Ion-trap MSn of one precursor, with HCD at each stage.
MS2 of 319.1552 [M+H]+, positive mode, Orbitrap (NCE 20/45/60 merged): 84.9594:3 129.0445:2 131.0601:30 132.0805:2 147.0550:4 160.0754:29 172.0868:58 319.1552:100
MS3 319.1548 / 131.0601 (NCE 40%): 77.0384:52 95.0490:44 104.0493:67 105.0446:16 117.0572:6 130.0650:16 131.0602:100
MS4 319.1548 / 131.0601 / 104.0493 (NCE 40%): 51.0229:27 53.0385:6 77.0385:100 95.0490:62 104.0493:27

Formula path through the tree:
C19H19N4O+, minus C11H12N2O gives C8H7N2+, minus CHN gives C7H6N+
{"formula": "C19H18N4O", "smiles": "O=c1cccc2n1CC1CC2CN(c2cnc3ccccc3n2)C1"}
